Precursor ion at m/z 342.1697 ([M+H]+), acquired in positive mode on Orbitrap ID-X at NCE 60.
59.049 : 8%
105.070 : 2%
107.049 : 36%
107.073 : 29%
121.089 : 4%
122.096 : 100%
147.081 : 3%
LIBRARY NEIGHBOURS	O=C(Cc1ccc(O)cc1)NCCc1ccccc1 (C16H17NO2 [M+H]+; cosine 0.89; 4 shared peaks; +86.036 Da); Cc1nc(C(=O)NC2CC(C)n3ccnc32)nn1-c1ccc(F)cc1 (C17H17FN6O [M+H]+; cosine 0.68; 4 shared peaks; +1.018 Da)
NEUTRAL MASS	341.1627
FORMULA	C20H23NO4
PRECURSOR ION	C20H24NO4+
GROUPS	carboxylic acid; amide; benzene ring
SMILES	Cc1cc(C)cc(NC(=O)Cc2ccc(OC(C)(C)C(=O)O)cc2)c1
NAME	Efaproxiral
